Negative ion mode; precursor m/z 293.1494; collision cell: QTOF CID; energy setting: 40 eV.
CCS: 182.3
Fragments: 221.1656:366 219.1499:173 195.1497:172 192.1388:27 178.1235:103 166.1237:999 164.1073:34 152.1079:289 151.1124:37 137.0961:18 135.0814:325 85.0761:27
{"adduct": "[M-H]-", "formula": "C15H22N2O4", "smiles": "O=C(O)C(=O)N1CCN(C(=O)CC2CC3CCC2C3)CC1"}
